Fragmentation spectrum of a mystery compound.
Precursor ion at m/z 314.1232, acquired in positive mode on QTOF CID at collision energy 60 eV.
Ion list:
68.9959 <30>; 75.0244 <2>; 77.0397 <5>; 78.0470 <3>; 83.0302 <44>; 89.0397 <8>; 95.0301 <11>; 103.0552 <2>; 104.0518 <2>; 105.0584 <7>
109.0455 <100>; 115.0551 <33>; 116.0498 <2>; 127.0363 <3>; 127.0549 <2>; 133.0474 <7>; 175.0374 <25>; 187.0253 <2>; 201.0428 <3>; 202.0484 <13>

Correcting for [M+H]+, the parent compound comes out at 314.1232 - 1.0073 = 313.1159 Da.
Formula: C13H14F3N5O, +2.8 ppm, RDBE 8 (one of 36 candidates at 10 ppm).
Fragments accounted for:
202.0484 C9H7F3NO+, loss of C4H8N4
175.0374 C8H6F3O+, loss of C5H9N5
68.9959 CF3+, loss of C12H15N5O
The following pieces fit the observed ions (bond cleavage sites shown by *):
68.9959 *C(F)(F)F
Taken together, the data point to Cn1nnnc1CNC1(c2cccc(OC(F)(F)F)c2)CC1 (C13H14F3N5O).
Other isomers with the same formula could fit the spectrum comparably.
